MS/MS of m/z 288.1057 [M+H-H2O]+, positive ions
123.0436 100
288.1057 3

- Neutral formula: C16H19NO3S
- What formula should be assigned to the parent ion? C16H18NO2S+
- Which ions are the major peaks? 123.0436 C7H7O2+
- Annotation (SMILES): Cc1cc(C(=O)NCC2(O)CCCc3sccc32)c(C)o1
- Instrument: Orbitrap ID-X
- Energy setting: 30% (normalized)
